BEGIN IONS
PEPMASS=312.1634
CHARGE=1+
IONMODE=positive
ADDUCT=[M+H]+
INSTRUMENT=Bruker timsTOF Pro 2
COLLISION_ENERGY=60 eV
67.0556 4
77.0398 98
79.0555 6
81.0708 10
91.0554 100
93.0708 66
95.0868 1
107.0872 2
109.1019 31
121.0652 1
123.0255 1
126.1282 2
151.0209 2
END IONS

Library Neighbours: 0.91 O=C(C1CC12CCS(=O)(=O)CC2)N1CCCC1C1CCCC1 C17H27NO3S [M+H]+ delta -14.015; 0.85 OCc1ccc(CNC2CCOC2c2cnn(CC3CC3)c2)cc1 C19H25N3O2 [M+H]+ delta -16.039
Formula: C16H25NO3S
Fragments: 93.0708 C7H9+; 91.0554 C7H7+; 77.0398 C6H5+
Groups: amide; sulfone
Smiles: O=C(NCC1CC2CCC1C2)C1CC12CCS(=O)(=O)CC2
